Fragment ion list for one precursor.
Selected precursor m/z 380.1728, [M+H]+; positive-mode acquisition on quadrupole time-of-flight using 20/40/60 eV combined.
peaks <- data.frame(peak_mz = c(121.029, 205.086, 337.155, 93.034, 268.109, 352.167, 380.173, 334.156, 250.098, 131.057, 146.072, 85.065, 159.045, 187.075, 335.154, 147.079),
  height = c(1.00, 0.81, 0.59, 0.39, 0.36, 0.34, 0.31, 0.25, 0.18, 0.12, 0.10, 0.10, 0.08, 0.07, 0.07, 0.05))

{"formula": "C20H21N5O3", "smiles": "Cc1nnnn1-c1cccc(NC(=O)c2cccc(OCC3CCCO3)c2)c1"}
